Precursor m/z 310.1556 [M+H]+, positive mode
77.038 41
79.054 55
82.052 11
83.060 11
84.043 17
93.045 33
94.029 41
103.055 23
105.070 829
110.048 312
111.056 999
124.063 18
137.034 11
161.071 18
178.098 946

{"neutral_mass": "309.1477", "formula": "C18H19N3O2", "name": "N-[3-(3-cyanopropoxy)pyridin-2-yl]-2-(4-methylphenyl)acetamide", "smiles": "Cc1ccc(CC(=O)Nc2ncccc2OCCCC#N)cc1", "instrument": "Bruker timsTOF Pro 2", "collision_energy": "40 eV", "ccs": "172.7"}
